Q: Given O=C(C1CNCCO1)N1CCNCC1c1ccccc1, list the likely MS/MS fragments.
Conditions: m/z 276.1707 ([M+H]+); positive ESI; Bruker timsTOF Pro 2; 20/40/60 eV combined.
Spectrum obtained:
86.061 (53), 102.055 (13), 105.070 (5), 120.081 (8), 128.070 (10), 157.098 (92), 258.161 (8), 276.171 (100)
Ion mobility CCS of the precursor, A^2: 167.6
